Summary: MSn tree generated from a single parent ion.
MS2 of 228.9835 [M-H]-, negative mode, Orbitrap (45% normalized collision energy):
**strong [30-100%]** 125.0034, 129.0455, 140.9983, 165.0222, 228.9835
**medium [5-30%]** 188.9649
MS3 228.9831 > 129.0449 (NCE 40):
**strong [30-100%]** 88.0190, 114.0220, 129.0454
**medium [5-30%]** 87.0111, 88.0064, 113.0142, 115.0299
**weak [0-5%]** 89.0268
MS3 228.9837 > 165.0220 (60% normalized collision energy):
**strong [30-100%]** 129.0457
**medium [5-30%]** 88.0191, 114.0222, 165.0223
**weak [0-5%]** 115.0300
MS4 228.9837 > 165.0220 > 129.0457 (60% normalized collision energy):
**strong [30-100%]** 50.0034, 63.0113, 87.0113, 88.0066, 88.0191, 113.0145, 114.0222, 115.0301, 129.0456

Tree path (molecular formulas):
C8H6ClN2O2S- -(ClHO2S)-> C8H5N2-
C8H6ClN2O2S- -(O2S)-> C8H6ClN2- -(ClH)-> C8H5N2-
{"formula": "C8H7ClN2O2S", "class": "Thiadiazines / Benzothiadiazines", "smiles": "CC1=NS(=O)(=O)c2cc(Cl)ccc2N1", "name": "diazoxide"}
